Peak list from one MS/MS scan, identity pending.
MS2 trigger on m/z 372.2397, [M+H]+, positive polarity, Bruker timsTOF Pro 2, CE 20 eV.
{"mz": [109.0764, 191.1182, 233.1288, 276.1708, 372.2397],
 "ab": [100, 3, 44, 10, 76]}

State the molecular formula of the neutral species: C20H29N5O2. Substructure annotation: amide, methoxy, pyrazole. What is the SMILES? C1CC2CC1(c1ccnn1CCOC)C2C(=O)N(C)Cc1cnn(C)c1C.
